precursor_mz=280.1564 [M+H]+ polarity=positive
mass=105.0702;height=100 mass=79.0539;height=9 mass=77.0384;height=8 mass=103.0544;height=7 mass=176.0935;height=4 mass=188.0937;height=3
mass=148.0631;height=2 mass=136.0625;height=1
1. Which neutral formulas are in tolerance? C13H18FN5O (-1.5 ppm), C16H17N5 (+2.6 ppm), C15H22ClN3 (-3.9 ppm), C12H25NO4S (-4.7 ppm), C8H21N7O2S (+4.9 ppm); 14 CHNOPSFCl formulas within 10 ppm
2. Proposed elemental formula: C16H17N5
3. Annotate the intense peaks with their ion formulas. 176.0935 C8H10N5+, 105.0702 C8H9+, 103.0544 C8H7+, 79.0539 C6H7+, 77.0384 C6H5+
4. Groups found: benzene ring; imidazole; pyrimidine
5. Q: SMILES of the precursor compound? Cc1ccccc1CNc1ncnc2c1ncn2C1CC1
6. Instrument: Bruker timsTOF Pro 2
7. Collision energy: 40 eV
8. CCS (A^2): 164.7
